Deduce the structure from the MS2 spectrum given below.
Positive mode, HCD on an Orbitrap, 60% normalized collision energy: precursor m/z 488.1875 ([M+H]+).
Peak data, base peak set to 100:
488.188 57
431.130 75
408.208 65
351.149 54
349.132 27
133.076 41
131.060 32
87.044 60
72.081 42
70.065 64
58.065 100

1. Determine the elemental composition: C25H25N7O2S
2. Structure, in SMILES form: CN1CCN(c2ccc3nc(-c4ccc5nc(-c6ccc(S(N)(=O)=O)cc6)[nH]c5c4)[nH]c3c2)CC1
3. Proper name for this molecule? 4-(5-(4-Methylpiperazin-1-yl)-1H,1'H-[2,5'-bibenzo[d]imidazol]-2'-yl)benzenesulfonamide
